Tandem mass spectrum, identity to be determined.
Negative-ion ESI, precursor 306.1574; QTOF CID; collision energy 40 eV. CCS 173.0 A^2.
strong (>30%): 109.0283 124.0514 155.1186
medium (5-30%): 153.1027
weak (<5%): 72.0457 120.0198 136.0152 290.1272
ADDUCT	[M-H]-
FORMULA	C14H21N5O3
SMILES	CNC(=O)CC1CCN(C(=O)Nc2cc(OC)ncn2)CC1
NAME	N-(6-methoxypyrimidin-4-yl)-4-[(methylcarbamoyl)methyl]piperidine-1-carboxamide
